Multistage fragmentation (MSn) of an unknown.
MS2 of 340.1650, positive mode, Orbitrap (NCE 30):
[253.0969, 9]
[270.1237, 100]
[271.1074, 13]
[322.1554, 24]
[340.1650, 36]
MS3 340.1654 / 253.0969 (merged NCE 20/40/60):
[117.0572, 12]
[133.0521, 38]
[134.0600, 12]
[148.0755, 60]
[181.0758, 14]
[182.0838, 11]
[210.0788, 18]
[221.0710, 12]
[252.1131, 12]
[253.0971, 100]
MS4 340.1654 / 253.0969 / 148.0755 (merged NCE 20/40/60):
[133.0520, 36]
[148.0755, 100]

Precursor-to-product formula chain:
C19H22N3O3+, minus C4H9NO gives C15H13N2O2+, minus C6H3NO gives C9H10NO+
Ionized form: [M+H]+. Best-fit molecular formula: C19H21N3O3. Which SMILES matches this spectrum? COc1ccc2c(c1)CCN2C(=O)c1ccnc(NC(=O)C(C)C)c1.
